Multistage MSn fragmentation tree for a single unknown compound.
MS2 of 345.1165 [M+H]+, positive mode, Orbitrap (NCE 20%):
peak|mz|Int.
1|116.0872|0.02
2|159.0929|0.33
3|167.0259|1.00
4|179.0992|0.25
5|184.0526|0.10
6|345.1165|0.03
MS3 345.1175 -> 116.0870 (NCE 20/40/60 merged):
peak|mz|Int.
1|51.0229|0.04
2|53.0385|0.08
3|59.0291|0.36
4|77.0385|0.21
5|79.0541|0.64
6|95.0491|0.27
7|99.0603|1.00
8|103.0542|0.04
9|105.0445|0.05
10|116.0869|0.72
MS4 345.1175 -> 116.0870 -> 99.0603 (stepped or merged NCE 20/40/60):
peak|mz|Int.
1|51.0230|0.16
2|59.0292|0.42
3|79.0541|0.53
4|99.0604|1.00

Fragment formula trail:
C16H20ClF2N2O2+ -(C10H9ClFNO2)-> C6H11FN+ -(H3N)-> C6H8F+
MolecularFormula: C16H19ClF2N2O2. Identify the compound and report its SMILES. O=C(NC1CCC(F)(F)CC1)NC1CCOc2c(Cl)cccc21.
